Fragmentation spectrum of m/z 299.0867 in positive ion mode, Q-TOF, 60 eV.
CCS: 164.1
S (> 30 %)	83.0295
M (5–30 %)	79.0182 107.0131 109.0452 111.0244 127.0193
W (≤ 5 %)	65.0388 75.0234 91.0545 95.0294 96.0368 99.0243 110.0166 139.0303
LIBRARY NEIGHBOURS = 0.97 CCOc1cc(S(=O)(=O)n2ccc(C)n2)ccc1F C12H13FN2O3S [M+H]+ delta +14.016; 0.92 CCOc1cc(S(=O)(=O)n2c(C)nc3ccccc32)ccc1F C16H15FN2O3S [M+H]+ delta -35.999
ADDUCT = [M+H]+
FORMULA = C13H15FN2O3S
DIAGNOSTIC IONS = 109.0452 = fluorobenzyl
SMILES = CCOc1cc(S(=O)(=O)n2nc(C)cc2C)ccc1F
NAME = 1-(3-ethoxy-4-fluorobenzenesulfonyl)-3,5-dimethyl-1H-pyrazole
